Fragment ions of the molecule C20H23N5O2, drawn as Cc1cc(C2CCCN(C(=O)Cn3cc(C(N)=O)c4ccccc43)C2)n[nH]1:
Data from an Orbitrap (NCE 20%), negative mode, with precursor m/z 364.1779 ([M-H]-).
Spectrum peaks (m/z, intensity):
> 30 %: m/z 159.0565, 199.0515, 364.1795
5–30 %: m/z 318.1456
